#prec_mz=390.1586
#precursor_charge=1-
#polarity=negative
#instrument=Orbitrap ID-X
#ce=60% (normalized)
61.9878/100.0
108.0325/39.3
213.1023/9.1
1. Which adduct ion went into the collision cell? [M+Cl]-
2. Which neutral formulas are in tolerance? C20H25N3O3 (-1.1 ppm), C15H34ClN3S2 (+2.6 ppm), C17H26FN3O4 (-4.3 ppm); 20 CHNOPSFCl formulas within 5 ppm
3. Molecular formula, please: C20H25N3O3
4. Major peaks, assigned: 213.1023 C13H13N2O-
5. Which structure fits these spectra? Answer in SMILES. Cc1cccc(Oc2ccc(NC(=O)NC3(C)CCOCC3)cn2)c1C
